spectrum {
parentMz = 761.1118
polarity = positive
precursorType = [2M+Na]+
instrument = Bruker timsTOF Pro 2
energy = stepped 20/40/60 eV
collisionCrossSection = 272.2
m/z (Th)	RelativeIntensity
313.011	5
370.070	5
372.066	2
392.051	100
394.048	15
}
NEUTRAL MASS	369.0606
FORMULA	C18H15N3O2S2
